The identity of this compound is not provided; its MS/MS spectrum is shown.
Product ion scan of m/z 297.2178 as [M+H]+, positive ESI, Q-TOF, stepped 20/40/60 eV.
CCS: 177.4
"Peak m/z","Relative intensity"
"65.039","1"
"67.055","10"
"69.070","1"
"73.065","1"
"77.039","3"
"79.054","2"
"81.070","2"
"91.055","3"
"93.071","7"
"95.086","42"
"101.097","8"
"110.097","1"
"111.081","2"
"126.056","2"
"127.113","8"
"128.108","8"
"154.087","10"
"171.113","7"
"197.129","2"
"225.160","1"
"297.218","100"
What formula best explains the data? C16H28N2O3
Functional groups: methoxy, urea, pyrrolidine
What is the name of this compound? N-(3-methoxy-2,2,3-trimethylcyclobutyl)-2-oxa-7-azaspiro[4.4]nonane-7-carboxamide
Output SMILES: COC1(C)CC(NC(=O)N2CCC3(CCOC3)C2)C1(C)C
